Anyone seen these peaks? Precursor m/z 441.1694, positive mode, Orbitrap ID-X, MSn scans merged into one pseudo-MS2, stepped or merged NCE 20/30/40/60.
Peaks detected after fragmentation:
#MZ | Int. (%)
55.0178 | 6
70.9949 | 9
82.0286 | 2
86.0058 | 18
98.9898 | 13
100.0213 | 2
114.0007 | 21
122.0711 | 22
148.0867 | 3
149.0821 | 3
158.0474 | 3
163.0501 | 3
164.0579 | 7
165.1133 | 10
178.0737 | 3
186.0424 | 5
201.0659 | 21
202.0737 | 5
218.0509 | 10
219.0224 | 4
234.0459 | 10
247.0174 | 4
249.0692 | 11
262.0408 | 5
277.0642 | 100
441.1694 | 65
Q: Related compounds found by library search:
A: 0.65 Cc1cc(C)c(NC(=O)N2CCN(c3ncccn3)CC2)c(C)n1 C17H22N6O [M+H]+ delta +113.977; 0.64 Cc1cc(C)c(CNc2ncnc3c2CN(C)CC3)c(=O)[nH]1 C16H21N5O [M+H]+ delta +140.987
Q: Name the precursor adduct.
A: [M+H]+
Q: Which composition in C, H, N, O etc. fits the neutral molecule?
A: C21H24N6O3S
Q: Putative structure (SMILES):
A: COc1ccc(OC)c(Nc2nc(CC(=O)N3CCN(c4ncccn4)CC3)cs2)c1
